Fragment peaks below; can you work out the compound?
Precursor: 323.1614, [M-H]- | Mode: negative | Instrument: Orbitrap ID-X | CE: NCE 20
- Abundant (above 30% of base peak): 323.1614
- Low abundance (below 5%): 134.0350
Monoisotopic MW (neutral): 324.1699. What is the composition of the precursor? C17H19N6O-. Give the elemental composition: C17H20N6O. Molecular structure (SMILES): CCc1cc(N2CCC(n3c(=O)[nH]c4cccnc43)CC2)ncn1.
